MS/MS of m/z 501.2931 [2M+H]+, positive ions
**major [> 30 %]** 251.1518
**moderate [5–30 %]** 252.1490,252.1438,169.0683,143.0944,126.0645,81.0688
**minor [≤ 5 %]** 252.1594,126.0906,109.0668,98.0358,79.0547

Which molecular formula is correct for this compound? C12H18N4O2. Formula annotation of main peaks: 251.1518 C12H19N4O2+, 143.0944 C5H11N4O+, 126.0906 C7H12NO+, 126.0645 C5H8N3O+, 98.0358 C3H4N3O+, 81.0688 C6H9+, 79.0547 C6H7+. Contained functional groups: amide. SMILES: O=C(NCCCc1nc(=O)[nH][nH]1)C1CC2CC2C1. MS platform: Bruker timsTOF Pro 2. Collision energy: stepped 20/40/60 eV.
